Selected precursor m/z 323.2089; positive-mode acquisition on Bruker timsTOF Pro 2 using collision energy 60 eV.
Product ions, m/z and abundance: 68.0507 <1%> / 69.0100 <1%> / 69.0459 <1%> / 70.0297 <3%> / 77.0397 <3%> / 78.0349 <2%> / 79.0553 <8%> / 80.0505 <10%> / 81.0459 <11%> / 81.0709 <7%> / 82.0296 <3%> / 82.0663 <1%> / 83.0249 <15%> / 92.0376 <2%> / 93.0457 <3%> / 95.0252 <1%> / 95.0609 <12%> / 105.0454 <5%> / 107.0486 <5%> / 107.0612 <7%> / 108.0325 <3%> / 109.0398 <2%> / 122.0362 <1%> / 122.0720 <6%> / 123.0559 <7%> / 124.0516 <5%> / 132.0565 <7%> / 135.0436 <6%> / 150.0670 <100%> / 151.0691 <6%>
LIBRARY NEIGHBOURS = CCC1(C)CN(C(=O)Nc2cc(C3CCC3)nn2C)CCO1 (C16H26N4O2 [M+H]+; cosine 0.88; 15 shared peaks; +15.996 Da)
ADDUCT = [M+H]+
NEUTRAL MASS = 322.2005
FORMULA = C16H26N4O3
NAME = N-[3-(2-methoxyethyl)-1-methyl-1H-pyrazol-5-yl]-6-oxa-9-azaspiro[3.6]decane-9-carboxamide
SMILES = COCCc1cc(NC(=O)N2CCOCC3(CCC3)C2)n(C)n1
